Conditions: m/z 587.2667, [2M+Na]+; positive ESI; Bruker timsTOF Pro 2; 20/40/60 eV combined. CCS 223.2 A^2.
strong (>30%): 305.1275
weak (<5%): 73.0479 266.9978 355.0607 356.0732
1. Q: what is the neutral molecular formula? C14H19FN2O3
2. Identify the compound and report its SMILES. c1cc(OC)c(F)cc1CCNC(=O)C1CC(O)CN1
